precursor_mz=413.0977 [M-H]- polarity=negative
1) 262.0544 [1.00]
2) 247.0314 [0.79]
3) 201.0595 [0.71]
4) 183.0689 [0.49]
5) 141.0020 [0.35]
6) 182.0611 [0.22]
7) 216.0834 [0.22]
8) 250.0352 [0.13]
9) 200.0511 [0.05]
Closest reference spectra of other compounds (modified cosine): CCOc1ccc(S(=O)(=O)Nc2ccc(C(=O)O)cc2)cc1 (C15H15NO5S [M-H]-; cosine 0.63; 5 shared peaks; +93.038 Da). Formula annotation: C21H19FN2O4S. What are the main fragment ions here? 262.0544 C13H12NO3S-, 141.0020 C6H5O2S-. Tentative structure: COc1ccccc1N(CC(=O)Nc1cccc(F)c1)S(=O)(=O)c1ccccc1. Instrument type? Bruker timsTOF Pro 2. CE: 40 eV. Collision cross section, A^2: 191.4.
